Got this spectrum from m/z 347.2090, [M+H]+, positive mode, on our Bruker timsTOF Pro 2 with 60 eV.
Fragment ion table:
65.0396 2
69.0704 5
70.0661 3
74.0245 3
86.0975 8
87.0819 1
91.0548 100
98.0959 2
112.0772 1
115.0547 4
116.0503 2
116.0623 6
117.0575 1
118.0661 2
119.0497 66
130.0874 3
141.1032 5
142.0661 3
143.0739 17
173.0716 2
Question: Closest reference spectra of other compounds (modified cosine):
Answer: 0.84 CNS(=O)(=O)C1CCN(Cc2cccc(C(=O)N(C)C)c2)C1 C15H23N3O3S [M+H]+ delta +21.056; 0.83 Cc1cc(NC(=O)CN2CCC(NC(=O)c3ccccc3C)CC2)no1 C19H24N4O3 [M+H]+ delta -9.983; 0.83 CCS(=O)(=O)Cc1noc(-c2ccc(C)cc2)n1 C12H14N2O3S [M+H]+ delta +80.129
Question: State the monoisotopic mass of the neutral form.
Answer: 346.2005
Question: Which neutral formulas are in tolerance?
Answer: C12H28F2N4O5 (-3.0 ppm), C9H28FN8O3P (+3.2 ppm), C18H26N4O3 (+3.6 ppm), C15H30N4O3S (-6.2 ppm), C13H26F4N4O2 (+7.3 ppm); 27 CHNOPSFCl formulas within 10 ppm
Question: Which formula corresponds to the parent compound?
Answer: C18H26N4O3
Question: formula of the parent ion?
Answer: C18H27N4O3+
Question: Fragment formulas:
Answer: 141.1032 C7H13N2O+; 130.0874 C6H12NO2+; 91.0548 C7H7+; 86.0975 C5H12N+; 69.0704 C5H9+
Question: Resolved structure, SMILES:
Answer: CCOCC(NC(=O)NCc1noc(-c2ccccc2C)n1)C(C)C
